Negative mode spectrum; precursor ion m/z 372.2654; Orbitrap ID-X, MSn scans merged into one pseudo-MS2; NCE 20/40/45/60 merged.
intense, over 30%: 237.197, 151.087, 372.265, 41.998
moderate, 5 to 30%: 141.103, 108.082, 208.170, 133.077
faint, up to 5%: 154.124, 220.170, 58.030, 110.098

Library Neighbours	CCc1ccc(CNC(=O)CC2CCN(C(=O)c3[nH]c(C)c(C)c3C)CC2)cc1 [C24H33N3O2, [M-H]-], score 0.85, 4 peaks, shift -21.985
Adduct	[M-H]-
Formula	C22H35N3O2
Smiles	Cc1[nH]c(C(=O)N2CCC(CC(=O)NC3CCCCCC3)CC2)c(C)c1C
